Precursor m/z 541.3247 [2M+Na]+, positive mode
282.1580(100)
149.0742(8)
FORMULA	C15H21N3O
FRAGMENTS	282.1580 C15H21N3NaO+
INSTRUMENT	Bruker timsTOF Pro 2
COLLISION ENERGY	stepped 20/40/60 eV
CCS	234.7
